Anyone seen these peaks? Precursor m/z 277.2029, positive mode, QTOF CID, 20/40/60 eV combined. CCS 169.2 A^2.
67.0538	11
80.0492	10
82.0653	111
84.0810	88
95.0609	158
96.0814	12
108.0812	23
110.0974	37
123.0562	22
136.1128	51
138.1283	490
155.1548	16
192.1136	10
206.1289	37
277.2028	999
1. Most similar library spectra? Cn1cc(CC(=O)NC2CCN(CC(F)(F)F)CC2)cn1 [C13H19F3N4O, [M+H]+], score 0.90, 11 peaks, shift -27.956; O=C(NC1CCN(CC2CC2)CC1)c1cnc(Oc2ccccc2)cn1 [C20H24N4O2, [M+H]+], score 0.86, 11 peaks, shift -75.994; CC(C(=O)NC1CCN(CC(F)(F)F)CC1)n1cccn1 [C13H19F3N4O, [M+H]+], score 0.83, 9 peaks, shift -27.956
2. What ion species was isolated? [M+H]+
3. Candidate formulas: C15H24N4O (+2.2 ppm), C8H21FN10 (+7.8 ppm), C12H28N4OS (-10.0 ppm); 8 CHNOPSFCl formulas within 10 ppm
4. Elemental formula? C15H24N4O
5. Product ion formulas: 206.1289 C11H16N3O+, 138.1283 C9H16N+, 136.1128 C9H14N+, 110.0974 C7H12N+, 95.0609 C5H7N2+, 84.0810 C5H10N+, 82.0653 C5H8N+
6. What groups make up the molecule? amide; tertiary amine; piperidine; pyrazole
7. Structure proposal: C=C(C)CN1CCC(NC(=O)Cc2cnn(C)c2)CC1
